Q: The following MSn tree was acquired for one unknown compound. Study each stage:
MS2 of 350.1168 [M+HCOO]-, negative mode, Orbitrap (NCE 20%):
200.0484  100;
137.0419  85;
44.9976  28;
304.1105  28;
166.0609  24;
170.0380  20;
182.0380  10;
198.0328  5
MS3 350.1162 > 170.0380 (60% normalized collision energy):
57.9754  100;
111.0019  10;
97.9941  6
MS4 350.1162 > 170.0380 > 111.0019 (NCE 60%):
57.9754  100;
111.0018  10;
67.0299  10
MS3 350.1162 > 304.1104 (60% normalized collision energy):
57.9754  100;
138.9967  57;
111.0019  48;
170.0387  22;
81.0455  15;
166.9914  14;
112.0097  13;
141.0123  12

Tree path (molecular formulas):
C16H20N3O4S- -(C10H12O3)-> C6H8N3OS- -(C2H5NO)-> C4H3N2S-
C16H20N3O4S- -(CH2O2)-> C15H18N3O2S-
Question: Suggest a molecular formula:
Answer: C15H19N3O2S
Question: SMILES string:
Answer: CNC(=O)Cn1c(CO)cnc1SCc1ccccc1C
